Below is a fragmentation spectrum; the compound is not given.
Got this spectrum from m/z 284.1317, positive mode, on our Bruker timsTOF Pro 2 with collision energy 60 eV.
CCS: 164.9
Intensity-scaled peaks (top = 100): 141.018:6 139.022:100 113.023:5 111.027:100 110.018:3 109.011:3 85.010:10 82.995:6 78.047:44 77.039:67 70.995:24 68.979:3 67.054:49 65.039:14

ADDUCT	[M+H]+
NEUTRAL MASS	283.1242
FORMULA	C14H21NO3S
SMILES	C(C)(C)(C)C(NC(=O)c1cc(C)sc1C)C(=O)OC
